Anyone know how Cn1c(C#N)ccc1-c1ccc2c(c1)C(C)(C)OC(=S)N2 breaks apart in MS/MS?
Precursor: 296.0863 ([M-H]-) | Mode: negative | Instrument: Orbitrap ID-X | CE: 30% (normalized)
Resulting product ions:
236.1188 (100, C15H14N3-), 238.0439 (79, C13H8N3S-), 296.0853 (59, C16H14N3OS-), 234.1031 (49, C15H12N3-), 57.9754 (39, CNS-), 268.0906 (25, C15H14N3S-), 222.0667 (12), 220.0877 (9, C14H10N3-), 223.0204 (8, C12H5N3S-), 41.9983 (7), 221.0955 (5, C14H11N3-), 281.0622 (4, C15H11N3OS-), 253.0789 (4, C15H13N2S-), 73.0115 (2, C3H5S-)
